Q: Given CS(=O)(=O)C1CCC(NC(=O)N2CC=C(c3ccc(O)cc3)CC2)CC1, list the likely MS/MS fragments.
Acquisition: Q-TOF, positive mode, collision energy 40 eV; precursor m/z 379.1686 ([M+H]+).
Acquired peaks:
81.0006,4 [CH5O2S+]
81.0698,20 [C6H9+]
107.0495,4 [C7H7O+]
116.0621,6 [C9H8+]
117.0710,4 [C9H9+]
127.0553,9 [C10H7+]
129.0693,3 [C10H9+]
131.0500,3 [C9H7O+]
131.0863,21 [C10H11+]
133.0652,10 [C9H9O+]
141.0711,27 [C11H9+]
144.0576,23 [C10H8O+]
145.0654,97 [C10H9O+]
147.0817,10 [C10H11O+]
159.0814,100 [C11H11O+]
161.0642,10 [C7H13O2S+]
173.0609,64 [C11H9O2+]
174.0915,7 [C11H12NO+]
178.0906,25 [C7H16NO2S+]
202.0872,39 [C12H12NO2+]
CCS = 198.0
